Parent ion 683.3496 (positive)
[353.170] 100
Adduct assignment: [2M+Na]+. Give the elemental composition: C16H22N6O2. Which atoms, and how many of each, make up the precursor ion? C32H44N12NaO4+. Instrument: Bruker timsTOF Pro 2. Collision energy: 20 eV. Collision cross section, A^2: 253.2.
